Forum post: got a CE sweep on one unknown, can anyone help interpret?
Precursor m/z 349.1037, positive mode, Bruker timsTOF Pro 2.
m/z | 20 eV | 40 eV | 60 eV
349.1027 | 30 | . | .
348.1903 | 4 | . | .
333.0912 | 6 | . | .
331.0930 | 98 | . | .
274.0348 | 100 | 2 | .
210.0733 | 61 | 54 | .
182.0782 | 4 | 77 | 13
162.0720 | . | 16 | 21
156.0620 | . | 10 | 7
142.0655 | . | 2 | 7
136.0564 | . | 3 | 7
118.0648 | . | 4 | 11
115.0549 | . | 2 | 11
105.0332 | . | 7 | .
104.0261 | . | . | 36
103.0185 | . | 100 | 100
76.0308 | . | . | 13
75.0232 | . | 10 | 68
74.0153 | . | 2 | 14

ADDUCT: [M+H]+
FRAGMENTS: 331.0930 C14H17F2N2O3S+; 274.0348 C11H10F2NO3S+; 210.0733 C11H10F2NO+; 182.0782 C10H10F2N+; 118.0648 C8H8N+; 104.0261 C7H4O+; 76.0308 C6H4+; 75.0232 C6H3+
FORMULA: C14H18F2N2O4S
SMILES: FC1CN(C(=O)c2ccc(S(=O)(=O)NCC(C)O)cc2)CC1F
